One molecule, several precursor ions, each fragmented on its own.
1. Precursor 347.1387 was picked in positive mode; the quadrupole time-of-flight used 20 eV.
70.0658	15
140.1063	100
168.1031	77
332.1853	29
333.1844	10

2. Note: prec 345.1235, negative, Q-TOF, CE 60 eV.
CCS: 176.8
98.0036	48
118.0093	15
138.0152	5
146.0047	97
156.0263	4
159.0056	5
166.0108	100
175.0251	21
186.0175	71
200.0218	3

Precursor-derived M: 346.1314 from 347.1387 as [M+H]+; 346.1308 from 345.1235 as [M-H]-.
Which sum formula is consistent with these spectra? C16H18F4N2O2. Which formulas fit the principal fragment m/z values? from the [M+H]+ precursor, 168.1031 C9H14NO2+, 140.1063 C8H14NO+, 70.0658 C4H8N+. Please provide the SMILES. CC(C)C(=O)N1CCCC1C(=O)Nc1cc(C(F)(F)F)ccc1F.
